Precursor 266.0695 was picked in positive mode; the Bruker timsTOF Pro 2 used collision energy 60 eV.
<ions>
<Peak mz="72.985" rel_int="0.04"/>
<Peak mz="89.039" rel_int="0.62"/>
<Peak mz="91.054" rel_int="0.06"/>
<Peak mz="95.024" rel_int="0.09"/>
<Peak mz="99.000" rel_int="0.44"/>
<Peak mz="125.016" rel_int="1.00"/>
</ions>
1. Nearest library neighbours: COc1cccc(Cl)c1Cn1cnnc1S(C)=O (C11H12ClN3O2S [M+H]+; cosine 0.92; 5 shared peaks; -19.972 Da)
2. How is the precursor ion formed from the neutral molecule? [M+H]+
3. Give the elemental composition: C12H12ClN3O2
4. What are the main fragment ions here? 125.016 C7H6Cl+; 99.000 C5H4Cl+; 95.024 C4H3N2O+; 91.054 C7H7+; 89.039 C7H5+
5. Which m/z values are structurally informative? 125.016 = chlorobenzyl; 91.054 = benzyl/tropylium
6. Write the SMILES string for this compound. C(=O)(NCc1c(Cl)cccc1OC)c1cc[nH]n1
7. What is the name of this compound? N-[(2-chloro-6-methoxyphenyl)methyl]-1H-pyrazole-3-carboxamide
